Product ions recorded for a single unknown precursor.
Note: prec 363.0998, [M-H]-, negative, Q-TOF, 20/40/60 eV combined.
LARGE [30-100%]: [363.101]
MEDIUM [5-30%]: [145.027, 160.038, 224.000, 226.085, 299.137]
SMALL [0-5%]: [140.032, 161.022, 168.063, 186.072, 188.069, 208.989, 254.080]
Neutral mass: 364.1068
The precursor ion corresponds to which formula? C15H18F3N2O3S-
Fragment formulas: 224.000 C7H5F3NO2S-; 145.027 C7H4F3-
Ion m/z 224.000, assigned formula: C7H5F3NO2S-
The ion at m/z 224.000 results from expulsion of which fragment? C8H13NO
Which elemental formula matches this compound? C15H19F3N2O3S
How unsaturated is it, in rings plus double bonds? 6
Identify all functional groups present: amide, sulfonamide, benzene ring, trifluoromethyl
Annotation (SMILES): CCNC(=O)C1(NS(=O)(=O)c2ccc(C(F)(F)F)cc2)CCCC1
